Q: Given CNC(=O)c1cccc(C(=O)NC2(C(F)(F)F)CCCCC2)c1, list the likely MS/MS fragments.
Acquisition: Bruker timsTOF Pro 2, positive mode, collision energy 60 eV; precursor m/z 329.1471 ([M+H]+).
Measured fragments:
Abundant (30-100%): 75.023, 77.039, 79.054, 91.054, 92.050, 103.018, 105.034, 106.066, 109.045, 111.061, 120.045, 148.040
Less abundant (5-30%): 65.039, 95.029, 134.061, 162.056
